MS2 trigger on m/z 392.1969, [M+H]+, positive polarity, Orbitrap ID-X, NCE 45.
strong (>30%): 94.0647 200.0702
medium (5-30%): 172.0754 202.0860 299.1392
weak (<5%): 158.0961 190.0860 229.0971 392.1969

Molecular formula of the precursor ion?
C23H26N3O3+
Fragment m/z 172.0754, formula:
C11H10NO+
Determine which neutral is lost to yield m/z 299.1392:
C6H7N
Formula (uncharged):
C23H25N3O3
Anyone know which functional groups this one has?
amide, alcohol, methoxy, benzene ring, pyridine, piperidine
Write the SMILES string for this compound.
COc1ccc2cc(C(=O)N3CCC(O)(Cc4ccncc4)CC3)c(C)nc2c1
